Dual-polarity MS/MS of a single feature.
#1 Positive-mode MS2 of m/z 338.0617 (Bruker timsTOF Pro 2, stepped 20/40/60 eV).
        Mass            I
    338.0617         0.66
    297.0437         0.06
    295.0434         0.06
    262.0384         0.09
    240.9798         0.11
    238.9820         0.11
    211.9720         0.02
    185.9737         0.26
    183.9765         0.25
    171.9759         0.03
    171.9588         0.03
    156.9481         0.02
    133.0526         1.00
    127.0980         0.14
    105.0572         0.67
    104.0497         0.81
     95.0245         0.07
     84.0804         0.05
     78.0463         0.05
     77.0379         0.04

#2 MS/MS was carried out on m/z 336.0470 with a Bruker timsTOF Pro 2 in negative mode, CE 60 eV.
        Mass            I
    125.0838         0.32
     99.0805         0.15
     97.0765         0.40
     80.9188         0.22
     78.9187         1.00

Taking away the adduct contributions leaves 337.0544 from 338.0617 as [M+H]+, 337.0543 from 336.0470 as [M-H]-.
Neutral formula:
C13H16BrN5O
Assign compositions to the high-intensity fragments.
from the [M+H]+ precursor, 183.9765 C7H7BrN+; 133.0526 C6H5N4+; 127.0980 C5H11N4+; 105.0572 C7H7N+; 104.0497 C7H6N+
Structure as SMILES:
CC(C)(C)c1nnnn1CC(=O)Nc1ccc(Br)cc1
